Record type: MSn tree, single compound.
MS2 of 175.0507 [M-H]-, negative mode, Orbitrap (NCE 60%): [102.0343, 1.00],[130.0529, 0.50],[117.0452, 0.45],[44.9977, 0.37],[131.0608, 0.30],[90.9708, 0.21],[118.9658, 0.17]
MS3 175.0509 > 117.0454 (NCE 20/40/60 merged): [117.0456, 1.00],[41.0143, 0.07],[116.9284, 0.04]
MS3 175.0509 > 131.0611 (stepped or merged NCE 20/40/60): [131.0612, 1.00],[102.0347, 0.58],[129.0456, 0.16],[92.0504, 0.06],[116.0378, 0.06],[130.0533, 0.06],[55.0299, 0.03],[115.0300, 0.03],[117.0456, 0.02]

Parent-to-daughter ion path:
C9H7N2O2- -(C2H2O2)-> C7H5N2-
C9H7N2O2- -(CO2)-> C8H7N2-
Formula	C9H8N2O2
Smiles	Cn1cnc2cccc(C(=O)O)c21
